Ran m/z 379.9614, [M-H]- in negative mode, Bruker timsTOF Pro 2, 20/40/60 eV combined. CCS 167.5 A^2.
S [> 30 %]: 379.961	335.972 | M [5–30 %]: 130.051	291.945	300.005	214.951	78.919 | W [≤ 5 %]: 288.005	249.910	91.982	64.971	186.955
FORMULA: C12H13BrFNO5S
FRAGMENTS: 335.972 C11H12BrFNO3S-; 291.945 C9H8BrFNO2S-; 130.051 C5H8NO3-; 91.982 CH2NO2S-; 78.919 Br-
NAME: 4-[(4-bromo-3-fluorophenyl)methanesulfonyl]morpholine-2-carboxylic acid
SMILES: O=C(O)C1CN(S(=O)(=O)Cc2ccc(Br)c(F)c2)CCO1
